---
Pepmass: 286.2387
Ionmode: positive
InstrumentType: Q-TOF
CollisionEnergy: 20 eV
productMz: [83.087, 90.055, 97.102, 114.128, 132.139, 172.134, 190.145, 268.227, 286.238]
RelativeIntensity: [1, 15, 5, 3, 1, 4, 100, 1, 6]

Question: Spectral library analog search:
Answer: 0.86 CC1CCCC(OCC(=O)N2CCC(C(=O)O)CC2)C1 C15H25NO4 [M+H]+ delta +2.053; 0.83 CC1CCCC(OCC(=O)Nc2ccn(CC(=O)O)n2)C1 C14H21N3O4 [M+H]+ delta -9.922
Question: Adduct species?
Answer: [M+H]+
Question: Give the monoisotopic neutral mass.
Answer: 285.2304
Question: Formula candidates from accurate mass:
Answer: C16H31NO3 (+3.6 ppm), C14H28FN5 (-5.1 ppm)
Question: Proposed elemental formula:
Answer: C16H31NO3
Question: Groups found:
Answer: amide, alcohol
Question: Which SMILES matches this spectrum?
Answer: CN(C(=O)COC1CCCC(C)C1)C(CO)CC(C)C
Question: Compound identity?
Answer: N-(1-hydroxy-4-methylpentan-2-yl)-N-methyl-2-[(3-methylcyclohexyl)oxy]acetamide
